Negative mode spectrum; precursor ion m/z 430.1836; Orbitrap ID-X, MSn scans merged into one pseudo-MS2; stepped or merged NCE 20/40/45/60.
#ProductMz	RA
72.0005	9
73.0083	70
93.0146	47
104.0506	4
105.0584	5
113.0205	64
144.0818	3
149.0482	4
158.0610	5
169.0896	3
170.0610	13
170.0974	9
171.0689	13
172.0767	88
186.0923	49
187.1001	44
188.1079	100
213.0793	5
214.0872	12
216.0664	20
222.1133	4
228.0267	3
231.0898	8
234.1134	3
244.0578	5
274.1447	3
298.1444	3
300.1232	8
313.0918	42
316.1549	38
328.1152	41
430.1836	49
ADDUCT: [M-H]-
CANDIDATE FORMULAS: C24H27F2NO4 (+0.1 ppm), C11H26F5N7O5 (-1.6 ppm), C16H26FN7O6 (-4.6 ppm); 62 CHNOPSFCl formulas within 5 ppm
FORMULA: C24H27F2NO4
SMILES: CC1=C(C(=O)OCC2CCCO2)C(c2ccc(F)c(F)c2)C2=C(CC(C)(C)CC2=O)N1
